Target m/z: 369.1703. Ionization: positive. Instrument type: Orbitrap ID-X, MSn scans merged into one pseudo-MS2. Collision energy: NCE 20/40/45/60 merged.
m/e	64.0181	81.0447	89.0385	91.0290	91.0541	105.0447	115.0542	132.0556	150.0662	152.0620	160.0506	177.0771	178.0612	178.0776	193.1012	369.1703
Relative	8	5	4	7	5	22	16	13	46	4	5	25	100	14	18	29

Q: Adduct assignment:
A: [M+H]+
Q: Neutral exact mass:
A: 368.1637
Q: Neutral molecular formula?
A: C23H20N4O
Q: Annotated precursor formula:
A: C23H21N4O+
Q: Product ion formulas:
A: 193.1012 C15H13+, 178.0776 C14H10+, 177.0771 C8H9N4O+, 132.0556 C7H6N3+, 115.0542 C9H7+
Q: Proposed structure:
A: Cc1nc2nccc(C(=O)N3CCc4ccccc4C3c3ccccc3)c2[nH]1
